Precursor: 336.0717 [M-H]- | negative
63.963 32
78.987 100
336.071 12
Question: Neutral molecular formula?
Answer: C16H16FNO4S
Question: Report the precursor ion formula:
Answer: C16H15FNO4S-
Question: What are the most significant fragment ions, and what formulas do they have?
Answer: 78.987 CH3O2S-; 63.963 O2S-
Question: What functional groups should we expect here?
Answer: amide, sulfone, benzene ring, furan, aryl fluoride
Question: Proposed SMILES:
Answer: CS(=O)(=O)Cc1ccc(C(=O)NC2CCc3c(F)cccc32)o1
Question: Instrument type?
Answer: Bruker timsTOF Pro 2
Question: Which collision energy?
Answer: stepped 20/40/60 eV
Question: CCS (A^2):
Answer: 185.1
